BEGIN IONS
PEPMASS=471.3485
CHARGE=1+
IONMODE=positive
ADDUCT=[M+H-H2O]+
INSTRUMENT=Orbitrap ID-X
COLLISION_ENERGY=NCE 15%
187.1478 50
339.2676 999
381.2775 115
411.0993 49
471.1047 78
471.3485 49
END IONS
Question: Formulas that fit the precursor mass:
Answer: C26H44F4N4 (+3.2 ppm), C30H48O5 (+3.3 ppm), C20H46F2N6O5 (+4.1 ppm); 24 CHNOPSFCl formulas within 5 ppm
Question: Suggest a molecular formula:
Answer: C30H48O5
Question: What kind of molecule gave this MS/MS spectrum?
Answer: Lipids and lipid-like molecules > Prenol lipids > Triterpenoids
Question: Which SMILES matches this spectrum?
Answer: CC1CC(C(O)C(C)(C)O)OC2CC3(C)C(=C12)CC(O)C1C2(C)CCC(=O)C(C)(C)C2CCC13C
Question: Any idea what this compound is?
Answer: alisol F
